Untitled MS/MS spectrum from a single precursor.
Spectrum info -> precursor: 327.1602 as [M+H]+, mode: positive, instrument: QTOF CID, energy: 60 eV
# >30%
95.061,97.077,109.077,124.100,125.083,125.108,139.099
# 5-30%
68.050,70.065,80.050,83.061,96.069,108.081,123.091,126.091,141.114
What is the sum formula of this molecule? C13H22N6O2S. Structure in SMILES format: CCn1nc(C)c(S(=O)(=O)Nc2nc(C(C)C)nn2C)c1C.
